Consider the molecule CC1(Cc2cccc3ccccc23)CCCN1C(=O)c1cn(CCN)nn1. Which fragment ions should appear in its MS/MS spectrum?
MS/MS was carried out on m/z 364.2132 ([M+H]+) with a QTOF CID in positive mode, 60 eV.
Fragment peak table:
m/z,height
83.0612,7
84.0818,6
111.0563,33
115.0551,19
141.0709,100
152.0628,13
153.0700,9
165.0706,29
167.0864,27
178.0784,6
179.0859,8
180.0883,6
Ion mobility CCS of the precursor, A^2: 183.0
